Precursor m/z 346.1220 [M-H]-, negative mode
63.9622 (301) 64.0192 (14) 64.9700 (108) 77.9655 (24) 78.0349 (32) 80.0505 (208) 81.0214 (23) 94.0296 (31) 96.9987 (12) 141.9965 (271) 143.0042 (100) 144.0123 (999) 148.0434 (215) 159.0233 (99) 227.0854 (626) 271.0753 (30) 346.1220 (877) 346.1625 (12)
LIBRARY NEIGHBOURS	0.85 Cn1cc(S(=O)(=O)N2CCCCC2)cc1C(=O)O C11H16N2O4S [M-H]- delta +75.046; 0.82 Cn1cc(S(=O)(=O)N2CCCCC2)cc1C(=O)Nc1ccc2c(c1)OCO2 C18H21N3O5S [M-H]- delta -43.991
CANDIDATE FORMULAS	C13H25F3NO2PS (-0.8 ppm), C20H17F4N (-1.3 ppm), C9H20ClF2N7O3 (+2.5 ppm), C17H21N3O3S (-3.1 ppm), C15H15F2N7O (-3.9 ppm); 34 CHNOPSFCl formulas within 5 ppm
FORMULA	C17H21N3O3S
RDBE	9
SMILES	Cn1cc(S(=O)(=O)N2CCCCC2)cc1C(=O)Nc1ccccc1
NAME	1-METHYL-N-PHENYL-4-(PIPERIDINE-1-SULFONYL)-1H-PYRROLE-2-CARBOXAMIDE
INSTRUMENT	Orbitrap ID-X, MSn scans merged into one pseudo-MS2
COLLISION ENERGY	NCE 20/40/45/60 merged
